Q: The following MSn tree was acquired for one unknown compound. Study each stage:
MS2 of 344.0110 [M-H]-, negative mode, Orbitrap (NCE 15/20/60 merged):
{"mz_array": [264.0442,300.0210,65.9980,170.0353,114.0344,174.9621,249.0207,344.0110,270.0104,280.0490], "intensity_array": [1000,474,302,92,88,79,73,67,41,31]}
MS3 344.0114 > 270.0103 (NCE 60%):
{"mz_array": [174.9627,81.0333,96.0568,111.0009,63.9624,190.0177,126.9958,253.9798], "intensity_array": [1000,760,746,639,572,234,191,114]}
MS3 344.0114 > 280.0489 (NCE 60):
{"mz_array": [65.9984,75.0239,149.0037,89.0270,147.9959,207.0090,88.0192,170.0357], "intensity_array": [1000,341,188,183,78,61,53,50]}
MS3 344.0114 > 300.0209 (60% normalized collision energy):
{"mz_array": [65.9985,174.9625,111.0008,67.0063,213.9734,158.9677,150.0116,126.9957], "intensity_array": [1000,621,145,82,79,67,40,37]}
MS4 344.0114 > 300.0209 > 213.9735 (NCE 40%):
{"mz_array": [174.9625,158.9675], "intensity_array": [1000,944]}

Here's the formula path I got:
C12H11ClN3O5S- -(C2H2O3)-> C10H9ClN3O2S-
C12H11ClN3O5S- -(CO2)-> C11H11ClN3O3S-
So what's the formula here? C12H12ClN3O5S. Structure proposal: COc1cc(NS(=O)(=O)c2ccc(C(=O)O)c(Cl)c2)nn1C. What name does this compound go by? 2-chloro-4-[(5-methoxy-1-methyl-1H-pyrazol-3-yl)sulfamoyl]benzoic acid.
